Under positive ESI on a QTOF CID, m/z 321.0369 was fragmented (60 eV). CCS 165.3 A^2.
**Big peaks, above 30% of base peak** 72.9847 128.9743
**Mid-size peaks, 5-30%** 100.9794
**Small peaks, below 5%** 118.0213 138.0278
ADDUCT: [M+H]+
FORMULA: C11H8ClF3N4O2
SMILES: O=C(c1ccc(Cl)o1)N1CCn2c(nnc2C(F)(F)F)C1
